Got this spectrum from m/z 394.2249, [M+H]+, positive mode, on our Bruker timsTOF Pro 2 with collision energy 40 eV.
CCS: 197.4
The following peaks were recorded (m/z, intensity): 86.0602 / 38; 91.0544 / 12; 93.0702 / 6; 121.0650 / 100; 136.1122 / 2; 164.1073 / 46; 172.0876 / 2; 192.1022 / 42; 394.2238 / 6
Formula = C22H27N5O2
Smiles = CN(C)C(=O)COc1ccccc1CN1CCCC(c2nnc3ccccn23)C1
Name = N,N-dimethyl-2-{2-[(3-{[1,2,4]triazolo[4,3-a]pyridin-3-yl}piperidin-1-yl)methyl]phenoxy}acetamide
